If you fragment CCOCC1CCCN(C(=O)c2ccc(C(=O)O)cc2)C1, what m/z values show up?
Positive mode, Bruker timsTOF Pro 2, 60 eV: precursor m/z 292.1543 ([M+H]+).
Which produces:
High, > 30 %: 65.039, 121.029, 149.024 | Mid, 5–30 %: 75.023, 93.034, 103.018, 149.036
CCS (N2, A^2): 168.0
